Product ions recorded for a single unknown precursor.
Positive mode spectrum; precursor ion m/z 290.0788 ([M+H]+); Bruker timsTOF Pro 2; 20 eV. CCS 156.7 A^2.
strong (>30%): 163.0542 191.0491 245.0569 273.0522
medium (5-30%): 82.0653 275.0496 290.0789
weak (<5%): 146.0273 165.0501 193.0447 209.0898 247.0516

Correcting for [M+H]+, the parent compound comes out at 290.0788 - 1.0073 = 289.0715 Da.
Elemental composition C8H14F3N3O3S (+2.5 ppm, RDBE 2), picked from 43 formulas within 10 ppm.
Peak-by-peak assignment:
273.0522 C8H12F3N2O3S+, loss of ammonia (H3N)
245.0569 C7H12F3N2O2S+, loss of formamide (or NH3 + CO) (CH3NO)
209.0898 C8H12F3N2O+, loss of H3NO2S
191.0491 C6H11N2O3S+, loss of C2H4F3N
163.0542 C5H11N2O2S+, loss of C3H4F3NO
146.0273 C5H8NO2S+, loss of C3H7F3N2O
82.0653 C5H8N+, loss of C3H7F3N2O3S
Cleaved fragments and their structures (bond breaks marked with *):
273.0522 *S(=O)(=O)N1CCC(C(=O)NCC(F)(F)F)CC1
209.0898 *N1CCC(C(=O)NCC(F)(F)F)CC1
191.0491 *C(=O)C1CCN(S(N)(=O)=O)CC1
163.0542 *C1CCN(S(N)(=O)=O)CC1
Answer: C8H14F3N3O3S, NS(=O)(=O)N1CCC(C(=O)NCC(F)(F)F)CC1
